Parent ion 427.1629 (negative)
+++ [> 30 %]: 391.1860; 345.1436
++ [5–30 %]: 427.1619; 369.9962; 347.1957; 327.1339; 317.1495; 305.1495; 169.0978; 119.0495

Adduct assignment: [M+Cl]-. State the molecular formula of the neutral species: C20H28N2O6. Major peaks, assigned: 391.1860 C20H27N2O6-, 347.1957 C19H27N2O4-, 345.1436 C18H21N2O5-. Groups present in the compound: ester; amide; phenol; benzene ring; epoxide. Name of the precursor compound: JPM-OEt. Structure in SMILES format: CCOC(=O)C1OC1C(=O)NC(CC(C)C)C(=O)NCCc1ccc(O)cc1. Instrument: Orbitrap ID-X. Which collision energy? 20% (normalized).
